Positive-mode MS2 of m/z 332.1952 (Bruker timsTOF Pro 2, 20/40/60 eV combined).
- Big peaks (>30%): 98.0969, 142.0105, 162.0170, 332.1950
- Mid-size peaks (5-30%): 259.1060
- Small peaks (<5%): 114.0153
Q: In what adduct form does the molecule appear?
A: [M+H]+
Q: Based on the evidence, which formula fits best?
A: C16H24F3N3O
Q: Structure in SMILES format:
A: CC(C)N(C)CC1CCN(C(=O)c2c[nH]c(C(F)(F)F)c2)CC1
